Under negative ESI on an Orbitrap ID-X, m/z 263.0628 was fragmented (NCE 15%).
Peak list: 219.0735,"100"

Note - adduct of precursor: [M-H]-
Precursor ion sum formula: C13H9F2N2O2-
Which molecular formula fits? C13H10F2N2O2
Rings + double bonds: 9
Assigned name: 1-(3,4-difluorophenyl)-1H,4H,5H,6H-cyclopenta[c]pyrazole-3-carboxylic acid
Candidate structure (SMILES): O=C(O)c1nn(-c2ccc(F)c(F)c2)c2c1CCC2
